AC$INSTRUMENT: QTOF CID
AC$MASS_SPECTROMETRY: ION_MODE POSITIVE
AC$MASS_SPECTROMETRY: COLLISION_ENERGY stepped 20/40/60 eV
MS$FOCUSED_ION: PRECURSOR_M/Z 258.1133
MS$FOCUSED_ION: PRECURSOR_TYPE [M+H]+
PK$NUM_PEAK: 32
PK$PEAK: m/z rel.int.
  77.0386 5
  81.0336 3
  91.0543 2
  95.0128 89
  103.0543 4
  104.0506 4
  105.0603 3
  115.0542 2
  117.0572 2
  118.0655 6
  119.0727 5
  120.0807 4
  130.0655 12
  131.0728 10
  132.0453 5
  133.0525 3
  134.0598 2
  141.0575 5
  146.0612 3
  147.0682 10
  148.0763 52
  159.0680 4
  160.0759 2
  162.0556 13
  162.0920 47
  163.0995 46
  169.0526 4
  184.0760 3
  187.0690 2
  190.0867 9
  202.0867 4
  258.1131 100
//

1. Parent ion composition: C15H16NO3+
2. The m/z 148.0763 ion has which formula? C9H10NO+
3. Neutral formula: C15H15NO3
4. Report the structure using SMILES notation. COc1ccc2c(c1)CCCN2C(=O)c1ccco1
5. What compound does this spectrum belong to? 1-(furan-2-carbonyl)-6-methoxy-1,2,3,4-tetrahydroquinoline
